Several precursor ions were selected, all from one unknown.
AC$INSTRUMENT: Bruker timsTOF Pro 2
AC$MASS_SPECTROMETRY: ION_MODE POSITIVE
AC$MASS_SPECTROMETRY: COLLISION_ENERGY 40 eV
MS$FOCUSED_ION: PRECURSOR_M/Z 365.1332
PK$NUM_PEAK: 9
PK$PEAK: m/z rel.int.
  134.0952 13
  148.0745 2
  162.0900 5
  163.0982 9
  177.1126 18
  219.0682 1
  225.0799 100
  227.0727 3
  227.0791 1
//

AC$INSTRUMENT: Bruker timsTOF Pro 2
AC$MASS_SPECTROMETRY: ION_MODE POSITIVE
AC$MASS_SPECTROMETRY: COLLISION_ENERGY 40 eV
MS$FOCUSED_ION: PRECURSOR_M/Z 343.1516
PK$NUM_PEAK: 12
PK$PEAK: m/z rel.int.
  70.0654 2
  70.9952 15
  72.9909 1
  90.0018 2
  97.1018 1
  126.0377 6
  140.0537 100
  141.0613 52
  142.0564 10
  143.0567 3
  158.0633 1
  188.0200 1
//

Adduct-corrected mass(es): 342.1440 from 365.1332 as [M+Na]+; 342.1443 from 343.1516 as [M+H]+.
FORMULA: C16H26N2O2S2
FRAGMENTS: from the [M+H]+ precursor, 141.0613 C7H11NS+, 140.0537 C7H10NS+, 126.0377 C6H8NS+
SMILES: s1cc(CS(=O)CC(=O)NC2CCC(C)CC2)nc1C(C)C
NAME: N-(4-methylcyclohexyl)-2-{[2-(propan-2-yl)-1,3-thiazol-4-yl]methanesulfinyl}acetamide
